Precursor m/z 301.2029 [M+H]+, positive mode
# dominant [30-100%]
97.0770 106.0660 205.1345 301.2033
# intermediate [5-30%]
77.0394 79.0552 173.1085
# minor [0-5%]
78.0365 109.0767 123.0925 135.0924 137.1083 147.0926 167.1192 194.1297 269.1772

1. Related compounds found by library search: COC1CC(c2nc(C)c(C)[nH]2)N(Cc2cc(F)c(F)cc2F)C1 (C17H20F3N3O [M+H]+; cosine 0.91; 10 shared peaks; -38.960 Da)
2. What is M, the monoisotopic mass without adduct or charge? 300.1950
3. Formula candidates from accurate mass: C9H26ClFN8 (+1.1 ppm), C14H25FN4O2 (-1.8 ppm), C17H24N4O (+2.0 ppm), C17H32S2 (+3.6 ppm), C16H29ClN2O (-4.1 ppm); 11 CHNOPSFCl formulas within 10 ppm
4. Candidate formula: C17H24N4O
5. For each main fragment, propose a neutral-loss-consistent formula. 205.1345 C12H17N2O+, 106.0660 C7H8N+, 97.0770 C5H9N2+
6. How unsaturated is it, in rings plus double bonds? 8
7. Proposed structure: C1C(OC)CC(c2nc(C)c(C)[nH]2)N1Cc1cccnc1C
8. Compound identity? 3-{[(2S,4R)-2-(4,5-dimethyl-1H-imidazol-2-yl)-4-methoxypyrrolidin-1-yl]methyl}-2-methylpyridine
9. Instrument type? Bruker timsTOF Pro 2
10. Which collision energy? 20/40/60 eV combined
11. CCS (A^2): 165.8
